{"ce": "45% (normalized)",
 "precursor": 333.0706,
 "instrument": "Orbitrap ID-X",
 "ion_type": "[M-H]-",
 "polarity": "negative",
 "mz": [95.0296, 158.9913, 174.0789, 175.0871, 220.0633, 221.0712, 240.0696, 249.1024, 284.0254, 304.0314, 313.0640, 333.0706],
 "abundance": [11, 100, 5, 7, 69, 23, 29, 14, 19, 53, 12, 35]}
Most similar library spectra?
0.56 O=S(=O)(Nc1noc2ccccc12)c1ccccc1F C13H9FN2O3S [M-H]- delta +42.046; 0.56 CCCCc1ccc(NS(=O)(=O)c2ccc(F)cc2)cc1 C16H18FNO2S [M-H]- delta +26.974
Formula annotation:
C16H15FN2O3S
Precursor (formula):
C16H14FN2O3S-
What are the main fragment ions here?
313.0640 C16H13N2O3S-, 304.0314 C14H9FN2O3S-, 284.0254 C14H8N2O3S-, 175.0871 C10H11N2O-, 174.0789 C10H10N2O-, 95.0296 C6H4F-
Which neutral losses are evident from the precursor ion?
FH (hydrogen fluoride) to 313.0640
Predicted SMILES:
c12cc(NS(=O)(=O)c3ccccc3F)ccc1N(CC)C(=O)C2
